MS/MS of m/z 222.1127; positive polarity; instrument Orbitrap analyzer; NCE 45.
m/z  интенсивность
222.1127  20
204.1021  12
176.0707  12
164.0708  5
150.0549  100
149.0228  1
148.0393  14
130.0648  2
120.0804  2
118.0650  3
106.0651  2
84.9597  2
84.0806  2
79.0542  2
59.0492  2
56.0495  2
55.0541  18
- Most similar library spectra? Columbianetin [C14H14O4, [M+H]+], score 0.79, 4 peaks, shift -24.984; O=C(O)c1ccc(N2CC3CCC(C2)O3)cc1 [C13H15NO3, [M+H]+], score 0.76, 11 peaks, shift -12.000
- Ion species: [M+H]+
- Proposed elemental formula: C12H15NO3
- Which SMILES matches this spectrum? O=C(O)c1ccc(N2CCC(O)CC2)cc1
